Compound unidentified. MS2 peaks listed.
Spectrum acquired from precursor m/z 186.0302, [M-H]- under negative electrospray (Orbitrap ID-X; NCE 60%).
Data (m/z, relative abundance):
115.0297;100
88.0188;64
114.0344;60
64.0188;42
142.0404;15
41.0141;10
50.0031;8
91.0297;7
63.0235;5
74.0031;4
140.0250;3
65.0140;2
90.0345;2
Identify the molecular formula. C9H5N3O2
Propose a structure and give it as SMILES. N#Cc1ccn2ncc(C(=O)O)c2c1
